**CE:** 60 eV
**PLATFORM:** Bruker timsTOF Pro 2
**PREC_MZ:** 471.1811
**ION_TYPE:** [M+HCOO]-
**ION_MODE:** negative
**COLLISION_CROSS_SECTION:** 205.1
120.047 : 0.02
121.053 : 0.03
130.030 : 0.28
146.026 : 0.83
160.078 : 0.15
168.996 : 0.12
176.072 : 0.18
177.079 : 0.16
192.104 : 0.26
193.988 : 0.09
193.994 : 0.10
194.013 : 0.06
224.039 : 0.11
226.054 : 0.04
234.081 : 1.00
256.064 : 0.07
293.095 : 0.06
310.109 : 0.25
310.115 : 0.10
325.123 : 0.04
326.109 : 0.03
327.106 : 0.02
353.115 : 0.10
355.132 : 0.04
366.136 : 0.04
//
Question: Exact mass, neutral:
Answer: 426.1825
Question: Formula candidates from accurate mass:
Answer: C20H30N2O6S (+1.0 ppm), C16H23F5N6O2 (+6.2 ppm), C16H29F6N2O2P (-9.8 ppm); 148 CHNOPSFCl formulas within 10 ppm
Question: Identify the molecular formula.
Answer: C20H30N2O6S
Question: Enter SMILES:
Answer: CCC(=O)NCc1cc(S(=O)(=O)N2CC(C)(C)OC3(CCOC3)C2)ccc1OC
